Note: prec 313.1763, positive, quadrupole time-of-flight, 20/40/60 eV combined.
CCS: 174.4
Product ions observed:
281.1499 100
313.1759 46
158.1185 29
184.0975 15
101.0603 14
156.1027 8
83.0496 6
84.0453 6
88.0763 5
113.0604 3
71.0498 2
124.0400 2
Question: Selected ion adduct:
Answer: [M+H]+
Question: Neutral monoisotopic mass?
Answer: 312.1685
Question: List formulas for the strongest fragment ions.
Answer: 281.1499 C14H21N2O4+; 184.0975 C9H14NO3+; 158.1185 C8H16NO2+
Question: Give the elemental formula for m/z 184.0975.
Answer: C9H14NO3+
Question: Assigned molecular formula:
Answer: C15H24N2O5
Question: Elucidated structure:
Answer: COC(=O)C1(CNC(=O)N2CC(C)OC3(CCOC3)C2)CC1
